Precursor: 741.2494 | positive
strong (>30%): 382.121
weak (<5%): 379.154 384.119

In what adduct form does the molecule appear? [2M+Na]+. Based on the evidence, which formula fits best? C18H21N3O3S. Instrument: Bruker timsTOF Pro 2. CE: 40 eV. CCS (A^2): 254.0.
